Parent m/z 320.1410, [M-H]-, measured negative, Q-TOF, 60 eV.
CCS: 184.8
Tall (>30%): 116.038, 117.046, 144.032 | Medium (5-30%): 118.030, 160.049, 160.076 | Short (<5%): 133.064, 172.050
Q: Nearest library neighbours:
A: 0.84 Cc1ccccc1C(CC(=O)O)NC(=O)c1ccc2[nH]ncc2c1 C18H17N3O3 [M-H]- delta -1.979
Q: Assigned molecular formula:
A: C19H19N3O2
Q: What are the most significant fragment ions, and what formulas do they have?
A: 160.076 C10H10NO-, 144.032 C8H4N2O-, 117.046 C7H5N2-, 116.038 C7H4N2-
Q: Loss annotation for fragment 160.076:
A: C9H8N2O
Q: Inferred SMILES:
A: COc1ccc(C2CCCN2C(=O)c2c[nH]c3ncccc23)cc1
